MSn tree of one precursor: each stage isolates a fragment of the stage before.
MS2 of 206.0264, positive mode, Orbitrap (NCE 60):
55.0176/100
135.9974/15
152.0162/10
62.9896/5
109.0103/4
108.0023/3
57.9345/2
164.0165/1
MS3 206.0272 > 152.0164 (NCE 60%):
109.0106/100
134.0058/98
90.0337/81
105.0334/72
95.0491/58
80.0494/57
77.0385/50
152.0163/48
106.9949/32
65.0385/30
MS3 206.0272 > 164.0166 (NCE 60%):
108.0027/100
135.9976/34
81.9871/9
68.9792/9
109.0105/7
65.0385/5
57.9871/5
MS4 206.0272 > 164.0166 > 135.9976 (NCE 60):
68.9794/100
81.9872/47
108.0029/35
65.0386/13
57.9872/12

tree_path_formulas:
C10H8NO2S+ -(C3H2O)-> C7H6NOS+
C10H8NO2S+ -(C2H2O)-> C8H6NOS+ -(CH2N)-> C7H4OS+
ADDUCT: [M+H-H2O]+
FORMULA: C10H9NO3S
SMILES: O=C(O)CCn1sc2ccccc2c1=O
